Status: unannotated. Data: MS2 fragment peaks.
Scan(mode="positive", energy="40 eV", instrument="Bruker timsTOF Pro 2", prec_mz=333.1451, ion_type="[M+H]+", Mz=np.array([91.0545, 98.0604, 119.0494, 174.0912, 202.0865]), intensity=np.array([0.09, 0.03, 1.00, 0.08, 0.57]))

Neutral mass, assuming [M+H]+: 333.1451 - 1.0073 = 332.1378 Da.
61 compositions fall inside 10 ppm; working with C17H20N2O5 (+1.8 ppm; RDBE 9).
Explaining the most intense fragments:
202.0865 C12H12NO2+, loss of C5H9NO3
174.0912 C11H12NO+, loss of C6H9NO4
119.0494 C8H7O+, loss of C9H14N2O4
91.0545 C7H7+, loss of C10H14N2O5; benzyl/tropylium
Portions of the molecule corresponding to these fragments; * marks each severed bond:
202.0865 *C(=O)c1cccc(CN2CCCC2=O)c1
174.0912 *c1cccc(CN2CCCC2=O)c1
119.0494 *Cc1cccc(C(*)=O)c1
91.0545 *Cc1cccc(*)c1
Best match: O=C(O)C1COCCN1C(=O)c1cccc(CN2CCCC2=O)c1 [C17H20N2O5]
